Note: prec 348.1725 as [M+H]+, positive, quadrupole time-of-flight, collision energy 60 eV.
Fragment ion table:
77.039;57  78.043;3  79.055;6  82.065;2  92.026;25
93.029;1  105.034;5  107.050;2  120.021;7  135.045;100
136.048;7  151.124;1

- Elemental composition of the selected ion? C18H23FN3O3+
- Deduce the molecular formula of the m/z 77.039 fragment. C6H5+
- Telltale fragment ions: 77.039 = phenyl
- Best-fit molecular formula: C18H22FN3O3
- Structure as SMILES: COc1ccccc1-c1nc(C2CCN(C(=O)C(C)(C)F)CC2)no1
- Name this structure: 2-fluoro-1-{4-[5-(2-methoxyphenyl)-1,2,4-oxadiazol-3-yl]piperidin-1-yl}-2-methylpropan-1-one
